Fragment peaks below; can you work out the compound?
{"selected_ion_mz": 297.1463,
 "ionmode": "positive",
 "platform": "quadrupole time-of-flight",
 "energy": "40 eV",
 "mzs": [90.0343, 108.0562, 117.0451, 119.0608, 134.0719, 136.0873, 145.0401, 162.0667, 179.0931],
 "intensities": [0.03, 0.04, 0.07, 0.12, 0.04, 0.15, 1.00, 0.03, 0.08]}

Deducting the [M+H]+ adduct from the precursor gives 297.1463 - 1.0073 = 296.1390 Da.
For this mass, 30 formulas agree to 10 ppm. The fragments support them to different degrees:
C15H16N6O +1.6 ppm, 100%
C12H17FN6O2 -2.3 ppm, 100%
C13H21N4O2P -4.0 ppm, 100%
C12H20N6OS -9.8 ppm, 100%
Candidate C15H16N6O preferred (+1.6 ppm, RDBE 11); candidates such as C12H17FN6O2 achieve the same coverage only with more heteroatom kinds.
Going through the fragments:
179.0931 C8H11N4O+, loss of C7H6N2
145.0401 C8H5N2O+, loss of C7H12N4
136.0873 C7H10N3+, loss of C8H7N3O
134.0719 C7H8N3+, loss of C8H9N3O
119.0608 C7H7N2+, loss of C8H10N4O
117.0451 C7H5N2+, loss of C8H12N4O
108.0562 C5H6N3+, loss of C10H11N3O
Correct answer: O=C(c1cnc2ccccn12)N1CCCCC1c1nc[nH]n1 with formula C15H16N6O
